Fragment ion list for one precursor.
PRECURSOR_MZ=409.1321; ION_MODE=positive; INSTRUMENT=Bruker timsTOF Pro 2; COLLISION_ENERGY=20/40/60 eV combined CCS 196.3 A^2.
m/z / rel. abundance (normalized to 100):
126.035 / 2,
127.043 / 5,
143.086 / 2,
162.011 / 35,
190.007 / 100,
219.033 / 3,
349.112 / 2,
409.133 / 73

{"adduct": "[M+H]+", "neutral_mass": "408.1241", "precursor_ion": "C23H22ClN2O3+", "fragments": "190.007 C10H5ClNO+; 162.011 C9H5ClN+; 127.043 C9H5N+", "formula": "C23H21ClN2O3", "rdbe": "14", "groups": "ester; amide; methoxy; benzene ring; pyridine; piperidine; aryl chloride", "smiles": "COC(=O)C1(c2ccccc2)CCN(C(=O)c2cc(Cl)cc3cccnc23)CC1"}
